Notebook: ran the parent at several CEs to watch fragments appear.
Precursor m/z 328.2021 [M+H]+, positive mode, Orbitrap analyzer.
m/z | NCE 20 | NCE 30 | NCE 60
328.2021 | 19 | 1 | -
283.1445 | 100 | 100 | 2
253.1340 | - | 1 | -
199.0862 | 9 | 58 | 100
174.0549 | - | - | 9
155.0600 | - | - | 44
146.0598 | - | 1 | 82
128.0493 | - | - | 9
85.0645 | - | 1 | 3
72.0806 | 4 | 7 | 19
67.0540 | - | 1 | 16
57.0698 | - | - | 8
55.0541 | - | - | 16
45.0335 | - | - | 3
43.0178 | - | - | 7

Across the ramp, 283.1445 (C17H19N2O2+) is the base peak at the low end and 199.0862 (C12H11N2O+) at the high end.
- MS2 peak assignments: 283.1445 C17H19N2O2+; 199.0862 C12H11N2O+; 155.0600 C10H7N2+; 72.0806 C4H10N+; 67.0540 C5H7+; 55.0541 C4H7+
- what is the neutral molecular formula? C19H25N3O2
- Name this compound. N-[2-(dimethylamino)ethyl]-N-(oxan-4-yl)quinoline-2-carboxamide
- SMILES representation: CN(C)CCN(C(=O)c1ccc2ccccc2n1)C1CCOCC1
